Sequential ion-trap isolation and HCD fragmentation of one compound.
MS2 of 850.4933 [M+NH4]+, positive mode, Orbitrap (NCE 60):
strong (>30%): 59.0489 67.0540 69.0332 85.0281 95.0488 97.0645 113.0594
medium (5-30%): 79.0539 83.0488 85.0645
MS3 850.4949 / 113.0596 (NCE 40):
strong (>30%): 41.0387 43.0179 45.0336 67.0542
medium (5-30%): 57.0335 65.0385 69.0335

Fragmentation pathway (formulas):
C45H72NO14+, minus C39H63NO12 gives C6H9O2+
Chemical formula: C45H68O14. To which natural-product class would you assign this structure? Terpenoids / Steroids. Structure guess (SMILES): CC=C(C)C(=O)OC1C2C3(C)CCC(OC4CC(OC)C(OC5OC(C)C(O)C(OC)C5O)C(C)O4)CC3CCC23OC32CCC(C(C)=O)C2(C)C1OC(=O)C(C)=CC. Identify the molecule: Marsdenoside B. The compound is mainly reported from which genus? Marsdenia.
